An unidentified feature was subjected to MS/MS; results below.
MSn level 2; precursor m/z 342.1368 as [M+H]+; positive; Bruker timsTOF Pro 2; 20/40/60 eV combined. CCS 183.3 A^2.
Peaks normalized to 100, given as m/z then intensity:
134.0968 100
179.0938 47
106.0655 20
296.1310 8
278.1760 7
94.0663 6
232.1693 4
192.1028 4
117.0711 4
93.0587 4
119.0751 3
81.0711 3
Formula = C16H23NO5S
Smiles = CC(C)(C(=O)O)c1ccc(NS(=O)(=O)CC2CCCCO2)cc1
